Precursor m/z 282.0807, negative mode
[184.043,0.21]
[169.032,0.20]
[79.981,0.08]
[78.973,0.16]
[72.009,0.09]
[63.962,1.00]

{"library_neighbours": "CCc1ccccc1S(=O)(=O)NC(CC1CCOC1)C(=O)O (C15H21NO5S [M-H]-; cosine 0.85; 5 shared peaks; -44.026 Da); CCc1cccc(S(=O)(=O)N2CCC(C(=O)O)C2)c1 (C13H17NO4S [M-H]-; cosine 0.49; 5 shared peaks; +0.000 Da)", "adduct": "[M-H]-", "neutral_mass": "283.0878", "formula": "C13H17NO4S", "fragments": "184.043 C8H10NO2S-; 169.032 C8H9O2S-; 78.973 HNO2S-; 72.009 C2H2NO2-; 63.962 O2S-", "smiles": "C=CCC(NS(=O)(=O)c1ccccc1CC)C(=O)O", "instrument": "Orbitrap ID-X", "collision_energy": "60% (normalized)"}
